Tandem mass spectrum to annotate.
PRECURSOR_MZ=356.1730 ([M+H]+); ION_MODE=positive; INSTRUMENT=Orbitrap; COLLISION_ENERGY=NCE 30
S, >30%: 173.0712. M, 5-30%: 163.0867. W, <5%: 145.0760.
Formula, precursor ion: C18H22N5O3+
Exercise: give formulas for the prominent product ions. 173.0712 C10H9N2O+; 163.0867 C9H11N2O+; 145.0760 C9H9N2+
Annotation, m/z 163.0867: C9H11N2O+
From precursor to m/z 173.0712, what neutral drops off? C8H13N3O2
Empirical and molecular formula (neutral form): C18H21N5O3
What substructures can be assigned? amide, imide, aniline nitrogen, nitrile, urea, benzene ring, piperidine
What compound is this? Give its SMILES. CN1C(=O)NC2(CCN(C(=O)c3cc(C#N)cc(N(C)C)c3)CC2)C1=O
